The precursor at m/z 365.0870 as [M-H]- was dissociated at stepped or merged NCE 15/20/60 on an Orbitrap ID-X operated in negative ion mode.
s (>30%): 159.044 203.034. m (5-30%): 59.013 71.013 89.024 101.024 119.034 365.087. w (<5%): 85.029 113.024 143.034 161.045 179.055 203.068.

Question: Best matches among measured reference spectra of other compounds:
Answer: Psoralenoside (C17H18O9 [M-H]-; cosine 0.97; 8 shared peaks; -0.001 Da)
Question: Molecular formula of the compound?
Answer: C17H18O9
Question: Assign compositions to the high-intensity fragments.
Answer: 203.034 C11H7O4-; 159.044 C10H7O2-; 119.034 C4H7O4-; 113.024 C5H5O3-; 101.024 C4H5O3-; 89.024 C3H5O3-; 71.013 C3H3O2-; 59.013 C2H3O2-
Question: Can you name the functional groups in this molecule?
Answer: carboxylic acid; alcohol; glycoside; benzene ring; furan
Question: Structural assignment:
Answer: O=C(O)C=Cc1ccc2occc2c1OC1OC(CO)C(O)C(O)C1O
Question: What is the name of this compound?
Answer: Isopsoralenoside
